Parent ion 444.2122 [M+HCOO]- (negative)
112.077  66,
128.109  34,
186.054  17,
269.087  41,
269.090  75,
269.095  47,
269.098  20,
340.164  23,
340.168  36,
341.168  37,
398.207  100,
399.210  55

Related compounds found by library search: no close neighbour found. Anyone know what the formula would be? C20H28F3N3O2. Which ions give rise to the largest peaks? 398.207 C20H27F3N3O2-; 340.164 C17H21F3N3O-; 269.090 C13H12F3N2O-; 128.109 C7H14NO-; 112.077 C6H10NO-. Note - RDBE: 7. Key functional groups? alcohol; tertiary amine; urea; benzene ring; pyrrolidine; trifluoromethyl. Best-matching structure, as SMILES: OC(C)(C)C1CCCN1C(=O)NC1CCN(Cc2ccc(C(F)(F)F)cc2)C1. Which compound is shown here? 2-(2-hydroxypropan-2-yl)-N-(1-{[4-(trifluoromethyl)phenyl]methyl}pyrrolidin-3-yl)pyrrolidine-1-carboxamide. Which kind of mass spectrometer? Bruker timsTOF Pro 2. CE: 40 eV. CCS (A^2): 207.5.
